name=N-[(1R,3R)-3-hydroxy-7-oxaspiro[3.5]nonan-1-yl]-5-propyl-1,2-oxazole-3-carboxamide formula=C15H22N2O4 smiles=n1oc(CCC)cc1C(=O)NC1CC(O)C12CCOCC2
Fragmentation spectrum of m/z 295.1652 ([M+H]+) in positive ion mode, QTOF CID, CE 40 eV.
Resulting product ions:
MODERATE, 5–30 %	77.0390 / 93.0705 / 105.0709 / 123.0815 / 91.0549 / 95.0861 / 156.0668
INTENSE, > 30 %	138.0559
